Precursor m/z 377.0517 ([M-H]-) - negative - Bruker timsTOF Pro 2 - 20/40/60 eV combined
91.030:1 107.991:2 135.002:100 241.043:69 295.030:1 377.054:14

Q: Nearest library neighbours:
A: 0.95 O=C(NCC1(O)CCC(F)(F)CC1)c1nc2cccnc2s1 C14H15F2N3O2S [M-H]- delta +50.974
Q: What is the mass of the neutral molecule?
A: 378.0598
Q: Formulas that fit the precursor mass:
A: C16H12F2N4O3S (-2.2 ppm), C9H17F6N2O3PS (-3.2 ppm), C14H18O10S (-8.2 ppm), C8H17Cl2FN8O2S (+8.9 ppm); 188 CHNOPSFCl formulas within 10 ppm
Q: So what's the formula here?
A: C16H12F2N4O3S
Q: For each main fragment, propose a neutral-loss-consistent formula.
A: 241.043 C10H7F2N2O3-; 135.002 C6H3N2S-
Q: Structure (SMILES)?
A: NC(=O)c1ccc(OCC(F)F)c(NC(=O)c2nc3cccnc3s2)c1
Q: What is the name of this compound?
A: N-[5-carbamoyl-2-(2,2-difluoroethoxy)phenyl]-[1,3]thiazolo[5,4-b]pyridine-2-carboxamide
